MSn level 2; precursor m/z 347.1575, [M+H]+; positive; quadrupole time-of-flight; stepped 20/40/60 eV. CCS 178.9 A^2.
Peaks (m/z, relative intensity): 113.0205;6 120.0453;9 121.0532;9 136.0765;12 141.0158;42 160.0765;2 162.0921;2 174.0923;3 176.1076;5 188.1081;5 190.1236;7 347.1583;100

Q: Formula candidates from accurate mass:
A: C13H26Cl2F2N4 (-0.1 ppm), C22H22N2S (-0.4 ppm), C20H24FO2P (+1.2 ppm), C19H20F2N2O2 (+2.7 ppm), C24H23Cl (+4.0 ppm); 66 CHNOPSFCl formulas within 10 ppm
Q: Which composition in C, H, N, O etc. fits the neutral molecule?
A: C19H20F2N2O2
Q: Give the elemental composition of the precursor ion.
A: C19H21F2N2O2+
Q: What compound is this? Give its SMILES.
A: COc1ccccc1N1CCC(CNC(=O)c2ccc(F)cc2F)C1
